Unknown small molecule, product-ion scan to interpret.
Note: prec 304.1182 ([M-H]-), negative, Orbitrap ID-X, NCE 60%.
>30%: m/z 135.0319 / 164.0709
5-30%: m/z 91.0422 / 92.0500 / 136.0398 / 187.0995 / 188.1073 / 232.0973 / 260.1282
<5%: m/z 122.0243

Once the [M-H]- adduct is accounted for, M = 304.1182 + 1.0073 = 305.1255 Da.
A 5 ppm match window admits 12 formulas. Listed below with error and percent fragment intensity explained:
C11H20ClN5O3 0.0 ppm, 98%
C10H20N5O4P +0.6 ppm, 98%
C14H21F2NO2S -2.1 ppm, 100%
C9H16FN7O4 +2.3 ppm, 98%
C16H19NO5 -2.8 ppm, 100%
Rather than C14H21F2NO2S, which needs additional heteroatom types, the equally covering C16H19NO5 is selected (-2.8 ppm, RDBE 8).
Main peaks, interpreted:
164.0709 C9H10NO2-, loss of C7H8O3
136.0398 C7H6NO2-, loss of C9H12O3
135.0319 C7H5NO2-, loss of C9H13O3
92.0500 C6H6N-, loss of C10H12O5
91.0422 C6H5N-, loss of C10H13O5
Rough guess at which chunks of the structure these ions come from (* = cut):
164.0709 *Nc1ccc(C(=O)OCC)cc1
136.0398 *Nc1ccc(C(=O)O*)cc1
135.0319 *Nc1ccc(C(=O)O*)cc1
92.0500 *Nc1ccc(*)cc1
Note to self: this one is CCOC(=O)c1ccc(NC(=O)C2CCC(C(=O)O)C2)cc1, C16H19NO5.
